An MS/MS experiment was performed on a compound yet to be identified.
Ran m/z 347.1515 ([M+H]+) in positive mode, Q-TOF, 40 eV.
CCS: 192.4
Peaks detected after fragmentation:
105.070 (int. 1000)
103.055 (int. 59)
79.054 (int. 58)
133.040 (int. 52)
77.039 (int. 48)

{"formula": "C20H18N4O2", "smiles": "Cc1ccc(Cn2cccc(NC(=O)c3cc(C#N)cn3C)c2=O)cc1", "name": "4-cyano-1-methyl-N-{1-[(4-methylphenyl)methyl]-2-oxo-1,2-dihydropyridin-3-yl}-1H-pyrrole-2-carboxamide"}
